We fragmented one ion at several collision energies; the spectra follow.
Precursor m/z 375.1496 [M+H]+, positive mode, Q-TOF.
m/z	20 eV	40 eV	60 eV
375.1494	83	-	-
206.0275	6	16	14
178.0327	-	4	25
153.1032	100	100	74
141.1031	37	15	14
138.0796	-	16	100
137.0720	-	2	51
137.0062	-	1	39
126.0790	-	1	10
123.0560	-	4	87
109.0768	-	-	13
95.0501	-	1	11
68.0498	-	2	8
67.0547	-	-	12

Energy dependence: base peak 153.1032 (C8H13N2O+) at low CE -> 138.0796 (C7H10N2O+) at high CE.
fragments	206.0275 C10H8NO2S+, 178.0327 C9H8NOS+, 153.1032 C8H13N2O+, 141.1031 C7H13N2O+, 138.0796 C7H10N2O+, 137.0720 C7H9N2O+, 126.0790 C6H10N2O+, 123.0560 C6H7N2O+
formula	C18H22N4O3S
smiles	O=C(NCc1c(CC)nn(C)c1OC)c1sc(-c2ccc(C)o2)nc1C
